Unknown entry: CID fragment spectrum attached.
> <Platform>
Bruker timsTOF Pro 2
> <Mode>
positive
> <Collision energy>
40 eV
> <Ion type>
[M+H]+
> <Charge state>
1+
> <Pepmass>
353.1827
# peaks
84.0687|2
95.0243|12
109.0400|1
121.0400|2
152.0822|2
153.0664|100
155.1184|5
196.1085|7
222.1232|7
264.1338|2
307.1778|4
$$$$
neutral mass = 352.1747
precursor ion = C16H25N4O5+
fragments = 222.1232 C11H16N3O2+; 153.0664 C7H9N2O2+; 95.0243 C4H3N2O+
formula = C16H24N4O5
rdbe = 7
groups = carboxylic acid, amide, methoxy, tertiary amine, piperazine, pyrazole
smiles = c1cn(CCOC)nc1C(=O)N1CCN(C2(C(=O)O)CCOC2)CC1
name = 3-{4-[1-(2-methoxyethyl)-1H-pyrazole-3-carbonyl]piperazin-1-yl}oxolane-3-carboxylic acid
